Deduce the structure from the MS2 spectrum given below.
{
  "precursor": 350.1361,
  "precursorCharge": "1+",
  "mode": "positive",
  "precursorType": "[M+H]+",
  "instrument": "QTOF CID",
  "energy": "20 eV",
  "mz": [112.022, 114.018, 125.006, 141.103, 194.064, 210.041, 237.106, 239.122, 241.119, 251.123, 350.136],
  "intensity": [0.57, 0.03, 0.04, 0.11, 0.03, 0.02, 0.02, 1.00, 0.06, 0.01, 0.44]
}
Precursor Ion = C17H24N3OS2+
Formula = C17H23N3OS2
Rdbe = 8
Groups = amide; tertiary amine; pyrrolidine; thiophene; thiazole
Smiles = c1nc(C)c(CN(C)CC2CCN(C(=O)c3sccc3C)C2)s1
